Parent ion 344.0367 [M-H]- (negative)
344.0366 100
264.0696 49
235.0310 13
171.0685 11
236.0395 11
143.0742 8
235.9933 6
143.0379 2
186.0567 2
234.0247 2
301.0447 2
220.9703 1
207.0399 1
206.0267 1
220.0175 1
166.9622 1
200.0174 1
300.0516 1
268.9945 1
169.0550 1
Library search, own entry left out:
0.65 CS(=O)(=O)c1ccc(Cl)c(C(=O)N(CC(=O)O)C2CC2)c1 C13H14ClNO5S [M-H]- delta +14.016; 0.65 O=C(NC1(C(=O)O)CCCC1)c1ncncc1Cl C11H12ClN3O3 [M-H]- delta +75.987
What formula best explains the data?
C14H16ClNO5S
Q: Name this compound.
1-[2-chloro-5-(ethanesulfonyl)benzoyl]pyrrolidine-2-carboxylic acid
Structure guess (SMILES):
C1CC(C(=O)O)N(C(=O)c2cc(S(=O)(=O)CC)ccc2Cl)C1
Instrument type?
Bruker timsTOF Pro 2
Energy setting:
20/40/60 eV combined
CCS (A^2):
169.6
